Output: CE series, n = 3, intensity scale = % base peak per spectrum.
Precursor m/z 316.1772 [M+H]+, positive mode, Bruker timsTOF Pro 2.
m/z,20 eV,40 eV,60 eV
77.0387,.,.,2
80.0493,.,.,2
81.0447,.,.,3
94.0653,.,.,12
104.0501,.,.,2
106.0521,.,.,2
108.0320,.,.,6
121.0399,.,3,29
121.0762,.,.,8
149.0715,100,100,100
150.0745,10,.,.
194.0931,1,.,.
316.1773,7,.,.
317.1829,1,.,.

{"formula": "C16H21N5O2", "smiles": "n1cc(C(=O)N2CCC(c3nc(C)no3)CC2)c2n1CCCC2"}
